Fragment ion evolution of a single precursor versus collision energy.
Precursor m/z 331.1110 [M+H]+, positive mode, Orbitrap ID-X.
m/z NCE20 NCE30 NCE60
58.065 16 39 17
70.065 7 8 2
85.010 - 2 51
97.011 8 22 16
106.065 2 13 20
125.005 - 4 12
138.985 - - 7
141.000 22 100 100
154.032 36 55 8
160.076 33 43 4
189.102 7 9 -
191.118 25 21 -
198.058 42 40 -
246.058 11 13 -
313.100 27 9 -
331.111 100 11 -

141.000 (C6H5O2S+) becomes the base peak at high energy, while 331.111 (C17H19N2O3S+) holds that role at low energy.
Question: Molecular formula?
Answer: C17H18N2O3S
Question: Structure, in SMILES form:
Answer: CN(Cc1ccsc1C(=O)O)C1CCN(c2ccccc2)C1=O
